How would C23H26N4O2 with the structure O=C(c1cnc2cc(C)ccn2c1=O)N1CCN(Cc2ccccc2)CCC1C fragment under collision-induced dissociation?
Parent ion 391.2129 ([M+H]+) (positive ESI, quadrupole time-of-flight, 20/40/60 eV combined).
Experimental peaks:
strong (>30%): 92.050 [C6H6N+] 187.051 [C10H7N2O2+] 391.214 [C23H27N4O2+]
medium (5-30%): 119.061 [C7H7N2+] 186.067 [C10H8N3O+] 230.093 [C12H12N3O2+]
Collision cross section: 194.3
